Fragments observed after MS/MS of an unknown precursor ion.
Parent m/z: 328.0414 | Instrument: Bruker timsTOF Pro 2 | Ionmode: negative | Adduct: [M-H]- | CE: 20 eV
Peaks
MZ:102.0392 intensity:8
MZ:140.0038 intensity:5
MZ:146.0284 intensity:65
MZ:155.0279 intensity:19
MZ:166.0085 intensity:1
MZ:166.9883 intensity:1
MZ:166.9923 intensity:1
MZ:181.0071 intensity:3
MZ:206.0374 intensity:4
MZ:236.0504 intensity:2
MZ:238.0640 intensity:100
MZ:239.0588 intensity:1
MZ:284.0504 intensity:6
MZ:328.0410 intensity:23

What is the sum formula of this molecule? C14H16ClNO4S. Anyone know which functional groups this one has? carboxylic acid, amide, methoxy, thioether, benzene ring, aryl chloride. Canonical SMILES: COc1ccc(Cl)cc1CC(=O)NC1(C(=O)O)CCSC1. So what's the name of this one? 3-[2-(5-chloro-2-methoxyphenyl)acetamido]thiolane-3-carboxylic acid.
